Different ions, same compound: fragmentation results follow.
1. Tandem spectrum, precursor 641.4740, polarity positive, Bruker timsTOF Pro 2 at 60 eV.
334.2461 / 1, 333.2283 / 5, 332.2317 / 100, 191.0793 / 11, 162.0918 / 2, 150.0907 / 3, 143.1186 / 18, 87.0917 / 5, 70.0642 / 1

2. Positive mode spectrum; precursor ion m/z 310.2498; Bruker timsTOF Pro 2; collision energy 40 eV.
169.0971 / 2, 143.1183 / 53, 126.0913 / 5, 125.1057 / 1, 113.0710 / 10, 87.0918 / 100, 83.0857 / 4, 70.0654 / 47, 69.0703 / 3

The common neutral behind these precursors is 309.2424 from 641.4740 as [2M+Na]+; 309.2425 from 310.2498 as [M+H]+.
Question: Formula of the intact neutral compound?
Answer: C17H31N3O2
Question: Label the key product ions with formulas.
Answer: from the [M+H]+ precursor, 143.1183 C7H15N2O+, 126.0913 C7H12NO+, 113.0710 C5H9N2O+, 87.0918 C4H11N2+, 70.0654 C4H8N+
Question: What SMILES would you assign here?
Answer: CCC(=O)N1CCC(NC(=O)NC(C)CC2CCCCC2)C1
